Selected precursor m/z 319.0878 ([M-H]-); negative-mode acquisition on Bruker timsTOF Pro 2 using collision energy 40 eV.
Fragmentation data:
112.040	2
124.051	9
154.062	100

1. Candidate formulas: C14H16N4O3S (+2.4 ppm), C11H23ClF2N2S2 (-2.7 ppm), C17H12F4N2 (+4.4 ppm), C10H20F3N2O2PS (+4.9 ppm), C11H17F5N2OS (-9.7 ppm); 74 CHNOPSFCl formulas within 10 ppm
2. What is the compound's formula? C14H16N4O3S
3. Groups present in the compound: methoxy, urea, benzene ring, morpholine
4. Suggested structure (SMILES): COc1cccc(-c2nsc(NC(=O)N3CCOCC3)n2)c1
